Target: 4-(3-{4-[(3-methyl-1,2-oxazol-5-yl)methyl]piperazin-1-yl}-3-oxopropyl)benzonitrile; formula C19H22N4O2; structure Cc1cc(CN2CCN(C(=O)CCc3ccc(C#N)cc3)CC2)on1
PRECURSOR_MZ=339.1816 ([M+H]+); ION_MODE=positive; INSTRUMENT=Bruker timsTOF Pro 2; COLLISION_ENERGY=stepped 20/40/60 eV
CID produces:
|| Ion m/z || intensity ||
|| 85.0769 || 0.067 ||
|| 96.0448 || 0.168 ||
|| 99.0921 || 0.529 ||
|| 103.0547 || 0.197 ||
|| 116.0500 || 0.066 ||
|| 130.0657 || 0.426 ||
|| 182.1295 || 1.000 ||
|| 201.1029 || 0.061 ||
|| 227.1184 || 0.099 ||
|| 256.1450 || 0.578 ||
|| 296.1401 || 0.081 ||
|| 339.1818 || 0.665 ||
CCS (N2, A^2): 179.3
